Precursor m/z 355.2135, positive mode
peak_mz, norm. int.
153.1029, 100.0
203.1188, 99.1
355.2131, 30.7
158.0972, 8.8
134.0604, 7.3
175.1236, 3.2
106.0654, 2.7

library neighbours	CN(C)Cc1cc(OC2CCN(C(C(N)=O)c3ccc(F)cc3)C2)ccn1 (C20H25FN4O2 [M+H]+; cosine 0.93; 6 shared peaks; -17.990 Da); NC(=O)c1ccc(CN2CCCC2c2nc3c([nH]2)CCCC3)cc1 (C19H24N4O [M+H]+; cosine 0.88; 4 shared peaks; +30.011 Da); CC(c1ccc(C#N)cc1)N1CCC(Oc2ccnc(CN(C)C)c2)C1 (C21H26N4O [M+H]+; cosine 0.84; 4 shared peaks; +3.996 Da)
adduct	[M+H]+
candidate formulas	C17H35FO2S2 (-0.1 ppm), C20H26N4O2 (+1.8 ppm), C15H27ClN8 (+4.2 ppm); 41 CHNOPSFCl formulas within 10 ppm
formula	C20H26N4O2
smiles	CN(C)Cc1cc(OC2CCN(C(C(N)=O)c3ccccc3)C2)ccn1
instrument	Bruker timsTOF Pro 2
collision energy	20 eV
ccs	181.0
